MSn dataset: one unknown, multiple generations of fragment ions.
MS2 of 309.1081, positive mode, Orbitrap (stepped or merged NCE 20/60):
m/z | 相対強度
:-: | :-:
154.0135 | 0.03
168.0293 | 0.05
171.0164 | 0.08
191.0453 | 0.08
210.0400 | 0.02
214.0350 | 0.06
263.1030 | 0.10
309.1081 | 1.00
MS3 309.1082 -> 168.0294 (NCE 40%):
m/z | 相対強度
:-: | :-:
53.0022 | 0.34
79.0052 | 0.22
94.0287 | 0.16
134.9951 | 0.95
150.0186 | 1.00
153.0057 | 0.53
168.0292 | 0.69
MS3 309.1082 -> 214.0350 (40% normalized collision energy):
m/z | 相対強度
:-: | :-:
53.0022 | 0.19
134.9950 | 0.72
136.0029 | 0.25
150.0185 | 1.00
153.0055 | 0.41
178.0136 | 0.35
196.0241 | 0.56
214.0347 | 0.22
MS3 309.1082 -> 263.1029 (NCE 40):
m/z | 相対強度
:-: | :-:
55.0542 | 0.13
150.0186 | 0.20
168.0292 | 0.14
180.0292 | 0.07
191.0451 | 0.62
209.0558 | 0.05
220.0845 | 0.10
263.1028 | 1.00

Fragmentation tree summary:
C14H17N2O6+ -(C7H11NO2)-> C7H6NO4+
C14H17N2O6+ -(CH2O2)-> C13H15N2O4+
Adduct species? [M+H]+. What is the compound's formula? C14H16N2O6. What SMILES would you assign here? COc1c2n(cc(C(=O)O)c1=O)CC1OCCC(C)N1C2=O.
